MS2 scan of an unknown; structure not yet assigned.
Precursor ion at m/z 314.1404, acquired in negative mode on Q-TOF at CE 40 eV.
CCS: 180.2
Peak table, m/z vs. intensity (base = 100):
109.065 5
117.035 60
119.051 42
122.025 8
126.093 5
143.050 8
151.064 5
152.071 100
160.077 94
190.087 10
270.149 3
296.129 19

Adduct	[M-H]-
Precursor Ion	C18H20NO4-
Formula	C18H21NO4
Rdbe	9
Groups	carboxylic acid, amide, benzene ring, furan
Smiles	CC(NC(=O)CC1(C(=O)O)CCCC1)c1cc2ccccc2o1
